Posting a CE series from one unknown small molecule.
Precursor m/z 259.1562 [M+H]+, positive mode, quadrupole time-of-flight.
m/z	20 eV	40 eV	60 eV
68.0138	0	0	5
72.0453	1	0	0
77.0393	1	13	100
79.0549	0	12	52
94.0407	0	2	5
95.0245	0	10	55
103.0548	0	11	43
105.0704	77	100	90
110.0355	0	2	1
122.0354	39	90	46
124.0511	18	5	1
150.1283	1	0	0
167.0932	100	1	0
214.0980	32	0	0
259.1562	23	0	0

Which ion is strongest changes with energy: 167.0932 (C7H11N4O+) at the low end, 77.0393 (C6H5+) at the high end.
Deduce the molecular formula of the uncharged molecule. C14H18N4O. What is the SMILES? Cc1ccccc1CNc1[nH]ncc1C(=O)N(C)C.
